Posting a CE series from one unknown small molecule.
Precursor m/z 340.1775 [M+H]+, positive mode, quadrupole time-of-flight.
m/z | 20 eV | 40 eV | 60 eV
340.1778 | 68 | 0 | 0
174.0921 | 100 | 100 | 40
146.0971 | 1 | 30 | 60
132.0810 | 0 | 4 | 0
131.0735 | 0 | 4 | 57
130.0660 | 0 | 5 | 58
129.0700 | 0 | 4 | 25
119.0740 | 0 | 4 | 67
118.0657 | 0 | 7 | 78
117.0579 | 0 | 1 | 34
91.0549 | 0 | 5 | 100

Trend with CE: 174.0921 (C11H12NO+) dominant early, 91.0549 (C7H7+) dominant late.
Key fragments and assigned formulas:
174.0921 C11H12NO+; 146.0971 C10H12N+; 131.0735 C9H9N+; 130.0660 C9H8N+; 129.0700 C10H9+; 119.0740 C8H9N+; 118.0657 C8H8N+; 117.0579 C8H7N+
Elemental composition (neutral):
C18H21N5O2
Structure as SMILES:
CNc1nc(C)cc(C(=O)NCc2cccc(N3CCCC3=O)c2)n1
